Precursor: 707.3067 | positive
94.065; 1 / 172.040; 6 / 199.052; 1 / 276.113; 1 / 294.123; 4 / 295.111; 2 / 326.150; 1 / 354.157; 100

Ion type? [2M+H]+. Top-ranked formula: C18H19N5O3. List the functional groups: amide; methoxy; benzene ring; pyridine; pyrrolidine. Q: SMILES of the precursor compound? COC1CN(C(=O)c2cc(O)nc3ccccc23)CC1c1cn(C)nn1. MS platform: Bruker timsTOF Pro 2. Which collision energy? 40 eV. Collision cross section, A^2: 260.0.
